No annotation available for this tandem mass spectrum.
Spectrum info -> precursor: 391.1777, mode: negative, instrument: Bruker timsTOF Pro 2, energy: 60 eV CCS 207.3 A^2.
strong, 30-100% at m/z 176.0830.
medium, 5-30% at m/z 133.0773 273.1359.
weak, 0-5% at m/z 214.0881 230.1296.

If [M-H]- is correct, the neutral compound is 391.1777 + 1.0073 = 392.1850 Da.
Even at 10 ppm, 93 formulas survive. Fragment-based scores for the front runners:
C22H24N4O3 +0.3 ppm, 100%
C12H22F2N10O3 +1.4 ppm, 100%
C15H24N10OS -1.4 ppm, 100%
C17H25ClN8O +2.5 ppm, 100%
Rather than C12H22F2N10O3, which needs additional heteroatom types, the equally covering C22H24N4O3 is selected (+0.3 ppm, RDBE 13).
Top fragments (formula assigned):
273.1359 C14H17N4O2-, loss of C8H6O
176.0830 C9H10N3O-, loss of C13H13NO2
133.0773 C8H9N2-, loss of C14H14N2O3
Annotation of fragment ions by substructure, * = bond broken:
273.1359 *N1CCCC1C(=O)Nc1cccc(N2CCNC2=O)c1
176.0830 *Nc1cccc(N2CCNC2=O)c1
With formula C22H24N4O3, the structure that explains the spectrum is O=C(Nc1cccc(N2CCNC2=O)c1)C1CCCN1C(=O)Cc1ccccc1.
